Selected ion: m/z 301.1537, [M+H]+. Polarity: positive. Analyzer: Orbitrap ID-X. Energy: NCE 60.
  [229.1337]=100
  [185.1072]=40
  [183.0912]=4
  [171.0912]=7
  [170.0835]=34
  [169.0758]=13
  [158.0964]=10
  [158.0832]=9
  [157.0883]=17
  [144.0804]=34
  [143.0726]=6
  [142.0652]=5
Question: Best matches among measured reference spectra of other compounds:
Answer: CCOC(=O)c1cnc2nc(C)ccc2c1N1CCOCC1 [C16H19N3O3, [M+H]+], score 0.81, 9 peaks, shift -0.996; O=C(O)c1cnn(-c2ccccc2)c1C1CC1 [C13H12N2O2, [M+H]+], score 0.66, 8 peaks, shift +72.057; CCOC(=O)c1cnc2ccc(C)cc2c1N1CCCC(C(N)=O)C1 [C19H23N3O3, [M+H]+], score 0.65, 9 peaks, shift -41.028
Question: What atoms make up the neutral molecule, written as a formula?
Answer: C17H20N2O3
Question: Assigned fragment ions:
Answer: 229.1337 C14H17N2O+, 185.1072 C12H13N2+, 170.0835 C11H10N2+
Question: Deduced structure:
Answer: CCOC(=O)c1cnc2ccc(C)cc2c1N1CCOCC1
